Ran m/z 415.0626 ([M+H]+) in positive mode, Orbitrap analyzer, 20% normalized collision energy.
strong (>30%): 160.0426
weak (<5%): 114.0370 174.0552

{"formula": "C16H18N2O7S2", "smiles": "CC1(C)SC2C(NC(=O)C(c3ccccc3)S(=O)(=O)O)C(=O)N2C1C(=O)O", "name": "Sulbenicillin"}
